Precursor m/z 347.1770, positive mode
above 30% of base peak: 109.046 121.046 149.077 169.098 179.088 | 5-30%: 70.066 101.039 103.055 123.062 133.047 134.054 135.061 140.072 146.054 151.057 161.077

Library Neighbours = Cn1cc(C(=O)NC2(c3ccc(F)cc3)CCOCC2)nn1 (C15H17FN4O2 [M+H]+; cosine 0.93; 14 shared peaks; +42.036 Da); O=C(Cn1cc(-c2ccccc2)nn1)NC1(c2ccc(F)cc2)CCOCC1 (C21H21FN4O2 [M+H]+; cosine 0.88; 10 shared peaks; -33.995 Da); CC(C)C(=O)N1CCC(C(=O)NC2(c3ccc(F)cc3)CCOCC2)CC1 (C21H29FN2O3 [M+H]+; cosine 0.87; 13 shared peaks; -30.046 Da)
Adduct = [M+H]+
Candidate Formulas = C19H23FN2O3 (+1.3 ppm), C11H22N8O5 (-4.6 ppm), C12H20F2N8O2 (+5.8 ppm); 55 CHNOPSFCl formulas within 10 ppm
Formula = C19H23FN2O3
Fragments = 179.088 C11H12FO+, 149.077 C10H10F+, 123.062 C8H8F+, 121.046 C8H6F+, 109.046 C7H6F+
Diagnostic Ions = 109.046 = fluorobenzyl; 70.066 = pyrrolinium (proline/pyrrolidine immonium)
Smiles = O=C(NC1(c2ccc(F)cc2)CCOCC1)C1CC(=O)N(C2CC2)C1
Instrument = Bruker timsTOF Pro 2
Collision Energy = 20/40/60 eV combined
Ccs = 202.2
